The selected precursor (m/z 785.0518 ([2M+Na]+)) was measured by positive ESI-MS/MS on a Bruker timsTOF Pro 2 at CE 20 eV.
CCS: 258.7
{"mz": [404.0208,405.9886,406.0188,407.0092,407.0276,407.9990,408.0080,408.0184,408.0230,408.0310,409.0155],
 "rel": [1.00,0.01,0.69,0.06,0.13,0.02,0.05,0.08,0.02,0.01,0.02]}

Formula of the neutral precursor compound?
C13H17Cl2N3O4S
